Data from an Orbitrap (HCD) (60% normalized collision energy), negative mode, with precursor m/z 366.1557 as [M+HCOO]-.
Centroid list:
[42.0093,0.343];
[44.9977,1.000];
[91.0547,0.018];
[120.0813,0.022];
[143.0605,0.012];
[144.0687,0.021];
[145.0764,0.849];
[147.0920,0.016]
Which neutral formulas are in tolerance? C10H23N7O3S (-2.5 ppm), C11H24N5O4P (+2.8 ppm), C10H20F5N5O (-4.1 ppm), C18H19N5O (-4.6 ppm); 13 CHNOPSFCl formulas within 5 ppm. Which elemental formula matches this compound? C18H19N5O. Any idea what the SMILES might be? Cc1ccc(-n2nnnc2CNC(=O)Cc2ccccc2)cc1C.
